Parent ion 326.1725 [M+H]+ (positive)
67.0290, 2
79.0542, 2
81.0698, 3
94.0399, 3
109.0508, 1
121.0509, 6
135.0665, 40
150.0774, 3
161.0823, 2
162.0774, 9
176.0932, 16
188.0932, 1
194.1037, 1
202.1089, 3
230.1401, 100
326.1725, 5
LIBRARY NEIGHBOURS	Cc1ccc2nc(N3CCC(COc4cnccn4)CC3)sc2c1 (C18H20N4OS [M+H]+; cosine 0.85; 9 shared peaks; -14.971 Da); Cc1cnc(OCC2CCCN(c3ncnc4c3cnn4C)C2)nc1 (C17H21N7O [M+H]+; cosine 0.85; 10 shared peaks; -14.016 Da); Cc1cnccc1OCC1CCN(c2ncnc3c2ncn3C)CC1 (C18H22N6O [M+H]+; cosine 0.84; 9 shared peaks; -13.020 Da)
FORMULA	C16H19N7O
FRAGMENTS	230.1401 C12H16N5+, 202.1089 C10H12N5+, 176.0932 C8H10N5+, 162.0774 C7H8N5+, 150.0774 C6H8N5+, 135.0665 C6H7N4+, 121.0509 C5H5N4+, 81.0698 C6H9+
SMILES	Cc1nnc2c(N3CCCC(COc4ncccn4)C3)nccn12
INSTRUMENT	Orbitrap ID-X, MSn scans merged into one pseudo-MS2
COLLISION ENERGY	merged NCE 15/20/30/40/60
